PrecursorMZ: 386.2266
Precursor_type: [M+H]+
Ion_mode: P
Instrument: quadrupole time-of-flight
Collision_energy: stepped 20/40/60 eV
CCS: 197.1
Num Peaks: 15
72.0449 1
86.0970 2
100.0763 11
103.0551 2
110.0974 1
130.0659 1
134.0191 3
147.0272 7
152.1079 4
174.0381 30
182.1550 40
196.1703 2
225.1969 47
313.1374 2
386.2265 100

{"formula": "C22H31N3OS", "smiles": "c1cccc(-c2cnc(CN3CCC(CCC(=O)N(CC)CC)CC3)s2)c1"}
